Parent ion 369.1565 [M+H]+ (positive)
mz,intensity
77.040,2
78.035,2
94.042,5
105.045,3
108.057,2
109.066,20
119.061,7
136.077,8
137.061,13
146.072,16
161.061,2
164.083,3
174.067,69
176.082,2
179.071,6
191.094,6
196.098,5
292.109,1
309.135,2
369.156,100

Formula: C19H20N4O4
Rdbe: 12
Smiles: COc1cccc(C(CC(=O)O)NC(=O)c2cnc3cc(C)nn3c2C)c1
Instrument: Bruker timsTOF Pro 2
Collision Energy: stepped 20/40/60 eV
Ccs: 194.4
